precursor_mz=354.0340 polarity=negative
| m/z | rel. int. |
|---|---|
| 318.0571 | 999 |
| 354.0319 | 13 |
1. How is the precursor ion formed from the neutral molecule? [M+Cl]-
2. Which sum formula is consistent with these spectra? C13H18ClNO4S
3. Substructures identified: alcohol; methoxy; sulfonamide; benzene ring; aryl chloride
4. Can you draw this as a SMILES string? COc1ccc(S(=O)(=O)NCCC(O)C2CC2)cc1Cl
5. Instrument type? Orbitrap ID-X
6. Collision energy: NCE 15
